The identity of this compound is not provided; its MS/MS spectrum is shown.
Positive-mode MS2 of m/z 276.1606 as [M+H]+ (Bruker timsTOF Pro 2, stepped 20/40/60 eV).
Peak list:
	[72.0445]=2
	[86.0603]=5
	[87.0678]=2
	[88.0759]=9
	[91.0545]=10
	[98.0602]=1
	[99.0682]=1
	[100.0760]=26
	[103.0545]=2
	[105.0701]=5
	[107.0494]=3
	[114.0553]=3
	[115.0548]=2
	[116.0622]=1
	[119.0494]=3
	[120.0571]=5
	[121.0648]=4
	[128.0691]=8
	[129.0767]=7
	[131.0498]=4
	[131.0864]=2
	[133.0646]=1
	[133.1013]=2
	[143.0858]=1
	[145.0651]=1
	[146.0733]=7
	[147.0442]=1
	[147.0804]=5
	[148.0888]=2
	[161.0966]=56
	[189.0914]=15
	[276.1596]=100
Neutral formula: C16H21NO3. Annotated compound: 1-(morpholin-4-yl)-2-(5,6,7,8-tetrahydronaphthalen-1-yloxy)ethan-1-one. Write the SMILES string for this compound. O=C(COc1cccc2c1CCCC2)N1CCOCC1.
